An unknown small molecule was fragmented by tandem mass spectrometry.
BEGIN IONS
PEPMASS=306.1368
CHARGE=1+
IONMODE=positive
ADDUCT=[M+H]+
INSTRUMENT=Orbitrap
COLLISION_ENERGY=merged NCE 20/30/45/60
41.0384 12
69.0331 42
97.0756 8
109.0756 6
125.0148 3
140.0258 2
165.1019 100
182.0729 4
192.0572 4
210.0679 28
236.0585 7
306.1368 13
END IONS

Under [M+H]+, neutral M equals 306.1368 - 1.0073 = 305.1295 Da.
There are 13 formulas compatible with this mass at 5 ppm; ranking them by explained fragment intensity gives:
C16H20ClN3O +0.1 ppm, 100%
C15H20N3O2P +0.7 ppm, 100%
C14H16FN5O2 +2.4 ppm, 100%
C12H21FN3O3P -3.1 ppm, 95%
C11H17F2N5O3 -1.4 ppm, 85%
Equal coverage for C16H20ClN3O and C15H20N3O2P in the MS/MS; the formula we report is C16H20ClN3O (+0.1 ppm, RDBE 8).
Sub-formulas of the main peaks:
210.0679 C11H13ClNO+, loss of C5H8N2
165.1019 C9H13N2O+, loss of C7H8ClN
97.0756 C5H9N2+, loss of C11H12ClNO
69.0331 C4H5O+, loss of C12H16ClN3
41.0384 C3H5+, loss of C13H16ClN3O
Record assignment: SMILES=c1c(Cl)ccc(C)c1NC(=O)C(C)Cn1nc(C)cc1C; formula=C16H20ClN3O
